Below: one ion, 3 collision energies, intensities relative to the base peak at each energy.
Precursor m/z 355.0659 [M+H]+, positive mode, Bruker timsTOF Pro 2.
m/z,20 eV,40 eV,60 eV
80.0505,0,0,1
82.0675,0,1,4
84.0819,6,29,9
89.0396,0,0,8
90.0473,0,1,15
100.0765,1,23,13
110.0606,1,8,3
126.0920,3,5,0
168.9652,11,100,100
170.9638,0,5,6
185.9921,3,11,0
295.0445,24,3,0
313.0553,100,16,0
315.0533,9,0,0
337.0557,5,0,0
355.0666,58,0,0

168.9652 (C7H6Br+) becomes the base peak at high energy, while 313.0553 (C13H18BrN2O2+) holds that role at low energy.
Peak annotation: 313.0553 C13H18BrN2O2+; 295.0445 C13H16BrN2O+; 185.9921 C7H9BrN+; 168.9652 C7H6Br+; 100.0765 C5H10NO+; 90.0473 C7H6+; 84.0819 C5H10N+
Which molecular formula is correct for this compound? C15H19BrN2O3
Structure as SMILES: c1ccc(Br)c(CNC(=O)C2(O)CCCN(C(C)=O)C2)c1
Identify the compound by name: 1-acetyl-N-[(2-bromophenyl)methyl]-3-hydroxypiperidine-3-carboxamide
